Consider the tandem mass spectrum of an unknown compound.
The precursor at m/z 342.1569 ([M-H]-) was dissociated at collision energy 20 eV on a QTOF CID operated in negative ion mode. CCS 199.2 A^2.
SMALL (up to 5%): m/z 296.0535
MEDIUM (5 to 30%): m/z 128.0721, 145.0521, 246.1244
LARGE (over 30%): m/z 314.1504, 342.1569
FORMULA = C17H21N5O3
SMILES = CC1(C(=O)O)CCN(C(=O)CCCn2nnc(-c3ccccc3)n2)C1
